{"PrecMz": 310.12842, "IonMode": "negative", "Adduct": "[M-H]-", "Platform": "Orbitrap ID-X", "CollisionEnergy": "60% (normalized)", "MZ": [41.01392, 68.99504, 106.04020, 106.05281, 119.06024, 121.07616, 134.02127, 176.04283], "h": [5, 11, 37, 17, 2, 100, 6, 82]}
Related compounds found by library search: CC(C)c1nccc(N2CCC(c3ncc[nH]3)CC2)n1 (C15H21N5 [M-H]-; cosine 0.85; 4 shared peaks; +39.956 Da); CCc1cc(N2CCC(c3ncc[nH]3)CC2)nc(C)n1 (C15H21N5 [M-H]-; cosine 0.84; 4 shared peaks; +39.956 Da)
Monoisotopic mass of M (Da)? 311.1358
Deduce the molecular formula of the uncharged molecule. C14H16F3N5
Annotated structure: c1c(C)nc(N2CCC(c3ncc[nH]3)CC2)nc1C(F)(F)F
